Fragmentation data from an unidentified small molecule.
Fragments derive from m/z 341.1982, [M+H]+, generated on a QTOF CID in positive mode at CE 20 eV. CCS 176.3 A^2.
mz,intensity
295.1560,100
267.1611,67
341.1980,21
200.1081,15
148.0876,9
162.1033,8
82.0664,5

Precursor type [M+H]+; M(neutral) = 341.1982 - 1.0073 = 340.1909 Da.
Entry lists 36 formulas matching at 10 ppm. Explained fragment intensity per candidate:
C16H25FN4O3 -0.4 ppm, 100%
C19H24N4O2 +2.9 ppm, 100%
C9H22F2N10O2 +4.1 ppm, 100%
C12H21FN10O +7.5 ppm, 100%
Coverage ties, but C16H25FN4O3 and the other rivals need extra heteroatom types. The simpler C19H24N4O2 is right (+2.9 ppm; RDBE 10).
Major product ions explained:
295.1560 C17H19N4O+, loss of ethanol (C2H6O)
267.1611 C16H19N4+, loss of C3H6O2
200.1081 C13H14NO+, loss of C6H11N3O
162.1033 C9H12N3+, loss of C10H13NO2
148.0876 C8H10N3+, loss of C11H15NO2
Structural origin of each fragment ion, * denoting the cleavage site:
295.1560 *C(C(=O)N1CCC(Nc2cccnn2)CC1)c1ccccc1
200.1081 *C1CCN(C(=O)C(*)c2ccccc2)CC1
162.1033 *CCC(CC*)Nc1cccnn1
Our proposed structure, CCOC(C(=O)N1CCC(Nc2cccnn2)CC1)c1ccccc1, matches the formula C19H24N4O2.
